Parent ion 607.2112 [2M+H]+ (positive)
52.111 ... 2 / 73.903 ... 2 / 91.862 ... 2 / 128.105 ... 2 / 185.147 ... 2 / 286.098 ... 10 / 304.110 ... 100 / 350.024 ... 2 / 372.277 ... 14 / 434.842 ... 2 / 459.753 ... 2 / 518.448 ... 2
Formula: C18H13N3O2
Rdbe: 14
Smiles: O=C1Cc2cc(NC(=O)c3ccc4ccccc4n3)ccc2N1
Instrument: Bruker timsTOF Pro 2
Collision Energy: stepped 20/40/60 eV
Ccs: 239.2
